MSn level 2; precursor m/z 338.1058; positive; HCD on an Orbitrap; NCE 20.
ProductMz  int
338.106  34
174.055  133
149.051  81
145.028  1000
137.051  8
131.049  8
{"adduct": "[M+H]+", "formula": "C17H12FN5O2", "smiles": "c12ccccc1cc(C(=O)NCc1nnnn1-c1ccc(F)cc1)o2"}
